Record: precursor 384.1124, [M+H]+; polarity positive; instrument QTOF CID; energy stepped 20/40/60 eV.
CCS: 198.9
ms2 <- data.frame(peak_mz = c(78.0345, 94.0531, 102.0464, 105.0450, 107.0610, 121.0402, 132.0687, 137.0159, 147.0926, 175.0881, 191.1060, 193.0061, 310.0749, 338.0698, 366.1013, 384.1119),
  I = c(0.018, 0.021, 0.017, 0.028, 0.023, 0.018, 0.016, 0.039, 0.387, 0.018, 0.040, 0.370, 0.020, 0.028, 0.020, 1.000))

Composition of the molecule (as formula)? C20H18ClN3O3. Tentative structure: Cc1c(C(=O)NC2CCCN(c3cccnc3)C2=O)oc2c(Cl)cccc12.
